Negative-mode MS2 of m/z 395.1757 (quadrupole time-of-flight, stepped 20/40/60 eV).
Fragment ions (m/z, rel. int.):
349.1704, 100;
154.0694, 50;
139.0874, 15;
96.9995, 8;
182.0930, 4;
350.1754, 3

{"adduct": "[M+HCOO]-", "formula": "C17H26N4O2S", "smiles": "CC(C)(C)c1csc(CCNC(=O)N2CC(=O)N(CC3CC3)C2)n1"}
